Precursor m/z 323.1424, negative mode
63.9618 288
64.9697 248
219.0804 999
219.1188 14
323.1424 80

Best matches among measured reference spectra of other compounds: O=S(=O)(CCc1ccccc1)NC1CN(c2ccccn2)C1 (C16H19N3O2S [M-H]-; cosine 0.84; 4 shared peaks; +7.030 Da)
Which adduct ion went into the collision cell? [M-H]-
So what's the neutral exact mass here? 324.1508
Deduce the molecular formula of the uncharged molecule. C16H24N2O3S
What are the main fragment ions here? 219.0804 C8H15N2O3S-; 64.9697 HO2S-; 63.9618 O2S-
Key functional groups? tertiary amine, sulfonamide, benzene ring
Tentative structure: O=S(=O)(CCc1ccccc1)NC1CN(C2CCOCC2)C1
Which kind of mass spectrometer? Orbitrap ID-X
Which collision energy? stepped or merged NCE 15/20/60
